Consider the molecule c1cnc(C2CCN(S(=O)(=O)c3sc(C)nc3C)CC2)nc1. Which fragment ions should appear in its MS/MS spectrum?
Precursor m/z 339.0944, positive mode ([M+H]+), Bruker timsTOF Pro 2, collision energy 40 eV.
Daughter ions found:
[162.103,100]
[107.061,71]
[121.076,43]
[133.077,41]
[148.088,35]
[119.061,29]
[175.984,27]
[135.079,23]
[226.065,22]
[134.072,19]
[112.022,13]
[145.076,13]
[147.092,13]
[120.068,12]
[81.045,11]
[82.066,9]
